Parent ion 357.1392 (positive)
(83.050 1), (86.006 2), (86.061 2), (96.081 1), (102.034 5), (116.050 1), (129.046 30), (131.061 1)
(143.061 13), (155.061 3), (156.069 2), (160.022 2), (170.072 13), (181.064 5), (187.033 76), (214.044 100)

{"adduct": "[M+H]+", "formula": "C18H20N4O2S", "precursor_ion": "C18H21N4O2S+", "fragments": "214.044 C11H8N3S+; 170.072 C10H8N3+; 143.061 C9H7N2+; 129.046 C8H5N2+; 102.034 C7H4N+", "rdbe": "11", "smiles": "s1cnc(-c2nc3ccccc3n2CC(=O)N(C)CC2CCOC2)c1", "instrument": "Bruker timsTOF Pro 2", "collision_energy": "60 eV"}
